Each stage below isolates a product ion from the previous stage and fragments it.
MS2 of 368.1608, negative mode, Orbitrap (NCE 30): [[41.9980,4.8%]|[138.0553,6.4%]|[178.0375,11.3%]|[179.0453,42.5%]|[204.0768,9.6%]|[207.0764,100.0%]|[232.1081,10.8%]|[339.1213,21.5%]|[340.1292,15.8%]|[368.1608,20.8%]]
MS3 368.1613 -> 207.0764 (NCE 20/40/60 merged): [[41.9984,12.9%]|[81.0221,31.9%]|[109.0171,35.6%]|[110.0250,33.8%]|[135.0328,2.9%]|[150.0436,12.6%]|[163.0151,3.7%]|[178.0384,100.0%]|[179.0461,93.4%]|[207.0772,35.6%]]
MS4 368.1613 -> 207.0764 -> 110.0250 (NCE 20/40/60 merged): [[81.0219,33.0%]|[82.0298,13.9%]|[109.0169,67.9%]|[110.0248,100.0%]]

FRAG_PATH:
C20H22N3O4- -(C10H11NO)-> C10H11N2O3- -(C5H7NO)-> C5H4NO2-
ADDUCT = [M-H]-
FORMULA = C20H23N3O4
SMILES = CCOc1cn2c(cc1=O)C(=O)N(CCNC(=O)c1ccccc1C)CC2
